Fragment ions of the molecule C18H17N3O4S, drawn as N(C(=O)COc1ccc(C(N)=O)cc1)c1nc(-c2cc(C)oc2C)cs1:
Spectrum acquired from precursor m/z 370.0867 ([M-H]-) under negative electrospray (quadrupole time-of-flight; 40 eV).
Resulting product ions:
Strong: 136.0403. Medium: 93.0352, 118.0300, 160.0521, 312.0817. Weak: 270.0701.
